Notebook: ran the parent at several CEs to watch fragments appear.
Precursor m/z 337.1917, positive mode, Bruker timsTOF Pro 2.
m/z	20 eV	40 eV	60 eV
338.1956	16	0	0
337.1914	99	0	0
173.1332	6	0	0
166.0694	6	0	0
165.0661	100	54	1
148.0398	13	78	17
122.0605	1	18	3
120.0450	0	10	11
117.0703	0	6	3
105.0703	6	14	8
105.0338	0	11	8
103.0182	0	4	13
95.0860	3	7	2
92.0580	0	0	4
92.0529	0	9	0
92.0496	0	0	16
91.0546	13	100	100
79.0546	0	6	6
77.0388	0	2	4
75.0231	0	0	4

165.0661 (C8H9N2O2+) rules the low-energy spectrum, and 91.0546 (C7H7+) rules the high-energy one.
{"adduct": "[M+H]+", "fragments": "165.0661 C8H9N2O2+; 148.0398 C8H6NO2+; 122.0605 C7H8NO+; 120.0450 C7H6NO+; 105.0703 C8H9+; 105.0338 C7H5O+; 103.0182 C7H3O+; 92.0496 C6H6N+", "formula": "C21H24N2O2", "smiles": "NC(=O)c1cccc(C(=O)NCC2(c3ccccc3)CCCCC2)c1"}
